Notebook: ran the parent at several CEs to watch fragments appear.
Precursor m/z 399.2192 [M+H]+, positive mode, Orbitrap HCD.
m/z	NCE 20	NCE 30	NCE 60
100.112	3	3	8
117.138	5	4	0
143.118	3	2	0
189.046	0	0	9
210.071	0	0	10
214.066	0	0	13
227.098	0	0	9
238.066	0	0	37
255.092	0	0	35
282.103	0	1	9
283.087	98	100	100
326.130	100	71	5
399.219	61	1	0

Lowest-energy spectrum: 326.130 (C18H17FN3O2+) on top. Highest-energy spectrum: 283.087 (C16H12FN2O2+) on top.
Question: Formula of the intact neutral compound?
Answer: C22H27FN4O2
Question: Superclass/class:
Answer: Indoles and derivatives / Indolines
Question: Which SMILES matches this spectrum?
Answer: CCN(CC)CCNC(=O)c1c(C)[nH]c(C=C2C(=O)Nc3ccc(F)cc32)c1C
Question: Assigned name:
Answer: Sunitinib
